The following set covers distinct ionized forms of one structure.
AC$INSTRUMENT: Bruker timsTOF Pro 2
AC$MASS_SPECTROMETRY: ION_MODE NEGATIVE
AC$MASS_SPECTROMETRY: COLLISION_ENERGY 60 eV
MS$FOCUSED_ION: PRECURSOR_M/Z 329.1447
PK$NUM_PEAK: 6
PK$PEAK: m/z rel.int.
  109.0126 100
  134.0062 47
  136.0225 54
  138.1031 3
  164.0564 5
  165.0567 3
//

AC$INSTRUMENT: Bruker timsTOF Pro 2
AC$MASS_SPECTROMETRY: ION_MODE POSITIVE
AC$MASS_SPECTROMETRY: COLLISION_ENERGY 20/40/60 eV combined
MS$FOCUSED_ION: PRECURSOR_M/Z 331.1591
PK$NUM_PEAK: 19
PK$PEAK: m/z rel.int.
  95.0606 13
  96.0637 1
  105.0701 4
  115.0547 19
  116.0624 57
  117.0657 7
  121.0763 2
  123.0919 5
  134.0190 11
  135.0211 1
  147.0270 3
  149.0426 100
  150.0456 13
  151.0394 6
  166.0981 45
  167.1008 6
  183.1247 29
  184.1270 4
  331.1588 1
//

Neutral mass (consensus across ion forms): 330.1520 from 329.1447 as [M-H]-, 330.1518 from 331.1591 as [M+H]+
Identify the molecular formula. C17H22N4OS. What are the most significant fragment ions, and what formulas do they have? from the [M+H]+ precursor, 183.1247 C8H15N4O+, 166.0981 C8H12N3O+, 149.0426 C9H9S+, 116.0624 C9H8+, 115.0547 C9H7+. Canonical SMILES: Cc1[nH]ncc1CCCNC(=O)NC1CCSc2ccccc21.
